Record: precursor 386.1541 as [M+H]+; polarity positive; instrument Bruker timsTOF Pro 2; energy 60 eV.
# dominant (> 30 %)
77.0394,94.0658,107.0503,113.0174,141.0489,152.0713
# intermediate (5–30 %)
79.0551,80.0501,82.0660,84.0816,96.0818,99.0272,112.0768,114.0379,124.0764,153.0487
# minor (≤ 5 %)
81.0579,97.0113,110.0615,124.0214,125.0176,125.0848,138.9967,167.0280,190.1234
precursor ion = C20H24N3O3S+
fragments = 153.0487 C7H9N2S+, 152.0713 C8H10NO2+, 141.0489 C6H9N2S+, 113.0174 C4H5N2S+, 107.0503 C7H7O+, 94.0658 C6H8N+, 82.0660 C5H8N+, 77.0394 C6H5+
diagnostic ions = 84.0816 = tetrahydropyridinium (piperidine type); 77.0394 = phenyl
formula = C20H23N3O3S
groups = amide, benzene ring, piperidine, thiazole
smiles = O=C(Nc1nc(C2CC2)cs1)C1CCCN(C(=O)COc2ccccc2)C1
